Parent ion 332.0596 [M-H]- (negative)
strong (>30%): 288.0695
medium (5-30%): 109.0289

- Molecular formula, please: C16H15NO5S
- Write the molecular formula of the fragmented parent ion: C16H14NO5S-
- What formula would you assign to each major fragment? 288.0695 C15H14NO3S-, 109.0289 C6H5O2-
- Molecular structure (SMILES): CN(CC1COc2ccccc2O1)C(=O)c1ccc(C(=O)O)s1
- Which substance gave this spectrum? 5-{[(2,3-dihydro-1,4-benzodioxin-2-yl)methyl](methyl)carbamoyl}thiophene-2-carboxylic acid
- Instrument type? Bruker timsTOF Pro 2
- Collision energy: 20 eV
- CCS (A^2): 208.0
